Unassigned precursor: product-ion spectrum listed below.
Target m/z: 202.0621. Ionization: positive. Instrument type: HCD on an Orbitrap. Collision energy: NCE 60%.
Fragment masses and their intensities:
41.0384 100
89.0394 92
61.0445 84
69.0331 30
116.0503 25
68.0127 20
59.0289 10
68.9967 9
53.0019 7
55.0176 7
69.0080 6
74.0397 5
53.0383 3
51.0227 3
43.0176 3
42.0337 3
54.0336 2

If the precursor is [M+H]+, then M = 202.0621 - 1.0073 = 201.0548 Da.
My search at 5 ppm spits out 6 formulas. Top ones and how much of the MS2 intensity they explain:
C5H10F3N3S +0.4 ppm, 51%
C7H8FN3O3 -0.7 ppm, 100%
C8H12NO3P -3.3 ppm, 68%
Assigning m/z 61.0445 as C3H6F+ works for C7H8FN3O3; the same peak has no subformula in C8H12NO3P.
C7H8FN3O3 was retained as the molecular formula: -0.7 ppm, RDBE 5, best fragment agreement.
Interpreting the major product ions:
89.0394 C4H6FO+, loss of C3H3N3O2
69.0331 C4H5O+, loss of C3H4FN3O2
61.0445 C3H6F+, loss of C4H3N3O3
59.0289 C3H4F+, loss of C4H5N3O3
41.0384 C3H5+, loss of C4H4FN3O3
Product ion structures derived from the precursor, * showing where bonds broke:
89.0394 *C1COCC1F
69.0331 *C1COCC1*
Pretty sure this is O=C(O)c1cn(C2COCC2F)nn1 - formula checks out as C7H8FN3O3.
